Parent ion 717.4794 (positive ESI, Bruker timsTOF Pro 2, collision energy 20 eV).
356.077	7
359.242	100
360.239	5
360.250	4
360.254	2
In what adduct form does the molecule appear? [2M+H]+
Which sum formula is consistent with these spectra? C20H30N4O2
Give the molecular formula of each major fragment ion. 359.242 C20H31N4O2+
